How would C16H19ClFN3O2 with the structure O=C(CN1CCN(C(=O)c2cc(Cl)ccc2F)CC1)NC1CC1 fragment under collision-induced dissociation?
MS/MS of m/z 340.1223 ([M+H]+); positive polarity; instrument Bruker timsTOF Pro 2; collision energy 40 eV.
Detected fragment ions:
mass|relative abundance
98.084|86
99.091|47
128.991|27
156.986|999
200.028|287
226.044|222
255.070|316
Ion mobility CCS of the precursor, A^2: 185.6
